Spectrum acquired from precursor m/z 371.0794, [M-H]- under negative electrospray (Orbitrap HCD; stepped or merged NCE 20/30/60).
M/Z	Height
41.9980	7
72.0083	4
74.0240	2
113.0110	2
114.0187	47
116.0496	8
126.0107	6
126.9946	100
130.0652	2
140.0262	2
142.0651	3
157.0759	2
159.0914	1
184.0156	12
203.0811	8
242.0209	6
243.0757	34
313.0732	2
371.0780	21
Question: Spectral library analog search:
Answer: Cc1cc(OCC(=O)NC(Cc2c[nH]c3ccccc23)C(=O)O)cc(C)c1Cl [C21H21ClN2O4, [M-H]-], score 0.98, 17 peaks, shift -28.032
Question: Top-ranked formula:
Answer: C19H17ClN2O4
Question: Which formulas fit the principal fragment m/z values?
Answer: 243.0757 C13H11N2O3-, 242.0209 C10H9ClNO4-, 203.0811 C11H11N2O2-, 184.0156 C8H7ClNO2-, 126.9946 C6H4ClO-, 116.0496 C8H6N-, 114.0187 C4H4NO3-, 41.9980 CNO-
Question: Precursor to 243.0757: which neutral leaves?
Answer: C6H5ClO
Question: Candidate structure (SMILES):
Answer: O=C(COc1ccc(Cl)cc1)NC(Cc1c[nH]c2ccccc12)C(=O)O
